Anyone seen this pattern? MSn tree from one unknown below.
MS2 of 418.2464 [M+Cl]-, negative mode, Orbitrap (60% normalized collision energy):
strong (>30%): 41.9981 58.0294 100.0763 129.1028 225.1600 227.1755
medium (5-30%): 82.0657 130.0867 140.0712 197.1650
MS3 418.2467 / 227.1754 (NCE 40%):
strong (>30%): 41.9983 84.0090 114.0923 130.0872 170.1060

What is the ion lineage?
C20H37ClN3O4-, minus C8H14ClNO2 gives C12H23N2O2-
{"formula": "C20H37N3O4", "class": "Organic acids and derivatives > Carboxylic acids and derivatives > Amino acids, peptides, and analogues", "smiles": "CCCCC(C=O)NC(=O)C(CC(C)C)NC(=O)C(CC(C)C)NC(C)=O", "name": "Calpain inhibitor I"}
